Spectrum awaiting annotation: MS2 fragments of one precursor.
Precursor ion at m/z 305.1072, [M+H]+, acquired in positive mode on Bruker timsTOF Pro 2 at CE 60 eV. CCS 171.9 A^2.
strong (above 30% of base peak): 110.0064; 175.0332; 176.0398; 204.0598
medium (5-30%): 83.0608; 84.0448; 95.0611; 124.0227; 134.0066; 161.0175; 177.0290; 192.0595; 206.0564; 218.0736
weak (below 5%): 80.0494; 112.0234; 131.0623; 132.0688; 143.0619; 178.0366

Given [M+H]+, one obtains M = 305.1072 - 1.0073 = 304.0999 Da.
With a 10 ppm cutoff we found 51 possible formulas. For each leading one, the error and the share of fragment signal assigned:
C14H16N4O2S +1.7 ppm, 95%
C11H14F2N4O4 +5.3 ppm, 95%
C16H14F2N2O2 -7.9 ppm, 95%
While C14H16N4O2S and C11H14F2N4O4 explain an equal share of the peaks, the assignment goes to C14H16N4O2S (+1.7 ppm, RDBE 9).
Annotated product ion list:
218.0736 C11H12N3S+, loss of C3H5NO2
204.0598 C10H10N3S+, loss of C4H7NO2
192.0595 C9H10N3S+, loss of C5H7NO2
176.0398 C9H8N2S+, loss of C5H9N2O2
175.0332 C9H7N2S+, loss of C5H10N2O2
The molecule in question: (6S)-6-(hydroxymethyl)-4-[6-methyl-2-(thiophen-2-yl)pyrimidin-4-yl]piperazin-2-one (C14H16N4O2S), SMILES Cc1cc(N2CC(=O)NC(CO)C2)nc(-c2cccs2)n1.
